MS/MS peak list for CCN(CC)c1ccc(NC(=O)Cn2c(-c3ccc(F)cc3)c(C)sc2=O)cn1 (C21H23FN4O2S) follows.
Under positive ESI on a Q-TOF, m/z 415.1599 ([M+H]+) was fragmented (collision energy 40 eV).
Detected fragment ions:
M/Z          INTENSITY    Ion
122.084      2            C7H10N2+
137.095      6
150.103      3            C8H12N3+
162.071      4
165.126      4
166.134      6            C9H16N3+
167.033      3
178.097      2            C9H12N3O+
178.134      3            C10H16N3+
192.113      2            C10H14N3O+
194.044      100          C10H9FNS+
196.040      5
206.129      3            C11H16N3O+
222.039      70           C11H9FNOS+
224.035      4
250.033      5            C12H9FNO2S+
415.161      5            C21H24FN4O2S+
Ion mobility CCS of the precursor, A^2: 207.9
